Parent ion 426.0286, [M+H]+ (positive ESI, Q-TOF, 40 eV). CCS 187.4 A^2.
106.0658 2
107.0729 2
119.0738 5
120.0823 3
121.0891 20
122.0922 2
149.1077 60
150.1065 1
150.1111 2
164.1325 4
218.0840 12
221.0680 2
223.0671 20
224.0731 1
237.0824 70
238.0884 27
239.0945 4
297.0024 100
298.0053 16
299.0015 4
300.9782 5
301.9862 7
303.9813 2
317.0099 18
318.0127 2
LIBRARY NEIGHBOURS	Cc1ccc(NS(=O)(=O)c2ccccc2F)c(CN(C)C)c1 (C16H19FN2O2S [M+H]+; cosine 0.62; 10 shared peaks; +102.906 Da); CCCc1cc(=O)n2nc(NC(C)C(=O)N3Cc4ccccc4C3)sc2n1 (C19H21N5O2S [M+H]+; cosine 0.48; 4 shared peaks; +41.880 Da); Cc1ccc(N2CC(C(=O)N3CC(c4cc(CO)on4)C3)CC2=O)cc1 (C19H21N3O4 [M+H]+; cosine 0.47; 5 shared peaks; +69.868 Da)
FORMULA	C17H17BrFN3O2S
SMILES	Cc1ccc(NS(=O)(=O)c2cc(Br)c(C#N)cc2F)c(CN(C)C)c1
